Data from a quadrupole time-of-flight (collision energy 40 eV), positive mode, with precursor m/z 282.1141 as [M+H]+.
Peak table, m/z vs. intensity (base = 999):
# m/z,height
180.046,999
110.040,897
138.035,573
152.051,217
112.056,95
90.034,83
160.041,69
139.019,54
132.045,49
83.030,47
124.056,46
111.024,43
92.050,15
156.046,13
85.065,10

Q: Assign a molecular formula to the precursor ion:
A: C14H17FNO4+
Q: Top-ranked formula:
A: C14H16FNO4
Q: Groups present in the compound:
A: ester; amide; benzene ring; aryl fluoride
Q: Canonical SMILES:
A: C(C)(=O)Nc1cc(C(=O)OCC2(C)COC2)ccc1F
Q: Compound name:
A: (3-methyloxetan-3-yl)methyl 3-acetamido-4-fluorobenzoate
